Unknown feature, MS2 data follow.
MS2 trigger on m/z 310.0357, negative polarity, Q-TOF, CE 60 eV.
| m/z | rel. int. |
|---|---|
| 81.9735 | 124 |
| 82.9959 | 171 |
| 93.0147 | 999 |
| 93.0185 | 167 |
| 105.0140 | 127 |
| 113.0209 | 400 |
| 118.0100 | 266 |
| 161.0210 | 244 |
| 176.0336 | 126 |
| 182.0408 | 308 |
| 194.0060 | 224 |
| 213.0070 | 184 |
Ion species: [M-H]-
What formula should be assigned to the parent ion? C14H10F2NO3S-
Chemical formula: C14H11F2NO3S
Can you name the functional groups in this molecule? ester; amide; methoxy; benzene ring; thiophene; aryl fluoride
Structure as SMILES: COC(=O)C(NC(=O)c1ccsc1)c1cc(F)ccc1F
